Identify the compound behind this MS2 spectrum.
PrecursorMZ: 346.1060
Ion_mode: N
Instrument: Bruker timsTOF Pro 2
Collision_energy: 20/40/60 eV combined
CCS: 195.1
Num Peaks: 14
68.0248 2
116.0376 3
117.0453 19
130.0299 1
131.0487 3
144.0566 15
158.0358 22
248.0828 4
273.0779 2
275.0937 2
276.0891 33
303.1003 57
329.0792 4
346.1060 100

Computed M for [M-H]-: 346.1060 + 1.0073 = 347.1133
A 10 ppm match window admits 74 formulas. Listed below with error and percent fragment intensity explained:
C17H13N7O2 +0.6 ppm, 99%
C13H18FN3O7 +1.1 ppm, 84%
C14H22FN3O2S2 -1.4 ppm, 86%
C17H21N3OS2 +1.9 ppm, 97%
C14H14FN7O3 -2.7 ppm, 99%
Coverage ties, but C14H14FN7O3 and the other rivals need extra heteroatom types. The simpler C17H13N7O2 is right (+0.6 ppm; RDBE 15).
Fragment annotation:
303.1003 C16H11N6O-, loss of isocyanic acid (CHNO)
248.0828 C15H10N3O-, loss of C2H2N4O
158.0358 C8H4N3O-, loss of C9H8N4O
144.0566 C8H6N3-, loss of C9H6N4O2
117.0453 C7H5N2-, loss of C10H7N5O2
Taken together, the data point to NC(=O)c1n[nH]c2ccc(NC(=O)c3ccc(-n4cnnc4)cc3)cc12 (C17H13N7O2).
